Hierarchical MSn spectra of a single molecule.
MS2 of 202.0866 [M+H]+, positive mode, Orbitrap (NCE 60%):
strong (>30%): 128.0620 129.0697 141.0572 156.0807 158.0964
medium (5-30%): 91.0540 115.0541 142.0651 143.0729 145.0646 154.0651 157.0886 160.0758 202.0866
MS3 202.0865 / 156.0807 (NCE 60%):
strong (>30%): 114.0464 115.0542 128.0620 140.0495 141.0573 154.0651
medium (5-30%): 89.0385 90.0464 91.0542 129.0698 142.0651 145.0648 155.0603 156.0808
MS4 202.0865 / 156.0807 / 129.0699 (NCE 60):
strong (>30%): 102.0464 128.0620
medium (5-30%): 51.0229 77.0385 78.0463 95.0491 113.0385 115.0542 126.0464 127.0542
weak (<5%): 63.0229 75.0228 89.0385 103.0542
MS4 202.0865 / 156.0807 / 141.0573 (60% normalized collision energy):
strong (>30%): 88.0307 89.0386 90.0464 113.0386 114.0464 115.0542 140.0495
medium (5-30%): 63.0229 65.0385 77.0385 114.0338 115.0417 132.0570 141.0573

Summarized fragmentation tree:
C12H12NO2+, minus CH2O2 gives C11H10N+, minus CHN gives C10H9+
C12H12NO2+, minus CH2O2 gives C11H10N+, minus CH3 gives C10H7N+
Formula	C12H11NO2
Smiles	Cc1ccc2cc(C(=O)O)c(C)nc2c1
